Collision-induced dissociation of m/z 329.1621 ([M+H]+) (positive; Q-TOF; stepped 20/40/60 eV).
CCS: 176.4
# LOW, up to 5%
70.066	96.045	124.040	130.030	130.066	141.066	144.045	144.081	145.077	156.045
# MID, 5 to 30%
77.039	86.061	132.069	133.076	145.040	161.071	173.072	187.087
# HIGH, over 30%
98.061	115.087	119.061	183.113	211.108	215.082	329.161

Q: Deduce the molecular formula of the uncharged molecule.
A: C17H20N4O3
Q: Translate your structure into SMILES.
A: NC(=O)C1CCN(C(=O)CCCc2nc(-c3ccccc3)no2)C1
